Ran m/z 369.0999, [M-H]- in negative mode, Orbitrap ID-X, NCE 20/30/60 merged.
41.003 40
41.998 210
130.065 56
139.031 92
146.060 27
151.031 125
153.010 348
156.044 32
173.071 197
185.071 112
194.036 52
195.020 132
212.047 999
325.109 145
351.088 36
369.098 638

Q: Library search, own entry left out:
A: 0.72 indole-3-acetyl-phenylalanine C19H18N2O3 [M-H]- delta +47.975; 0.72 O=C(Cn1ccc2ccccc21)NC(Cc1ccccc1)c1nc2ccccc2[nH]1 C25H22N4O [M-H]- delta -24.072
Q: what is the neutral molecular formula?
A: C20H19ClN2O3
Q: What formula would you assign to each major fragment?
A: 325.109 C19H18ClN2O-; 212.047 C10H11ClNO2-; 173.071 C10H9N2O-; 130.065 C9H8N-; 41.998 CNO-
Q: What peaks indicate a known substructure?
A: 41.998 = cyanate
Q: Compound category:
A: Carboxylic acids and derivatives / Amino acids, peptides, and analogues
Q: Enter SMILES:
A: O=C(O)CC(CNC(=O)Cc1c[nH]c2ccccc12)c1ccc(Cl)cc1
